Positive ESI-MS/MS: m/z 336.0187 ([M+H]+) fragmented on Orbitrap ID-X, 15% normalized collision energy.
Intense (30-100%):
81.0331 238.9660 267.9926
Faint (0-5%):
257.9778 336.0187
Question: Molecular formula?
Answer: C16H11Cl2NO3
Question: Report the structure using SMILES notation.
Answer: N(Cc1ccco1)C(=O)c1ccc(-c2ccc(Cl)c(Cl)c2)o1
